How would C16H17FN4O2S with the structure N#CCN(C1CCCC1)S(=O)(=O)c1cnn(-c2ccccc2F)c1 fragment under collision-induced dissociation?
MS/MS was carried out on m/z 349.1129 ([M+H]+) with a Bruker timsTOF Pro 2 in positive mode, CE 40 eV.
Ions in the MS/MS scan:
122.0409 34
133.0457 9
161.0520 15 C9H6FN2+
162.0592 14 C6H12NO2S+
225.0133 100 C9H6FN2O2S+
227.0097 5
254.0398 6 C10H9FN3O2S+
CCS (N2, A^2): 178.7
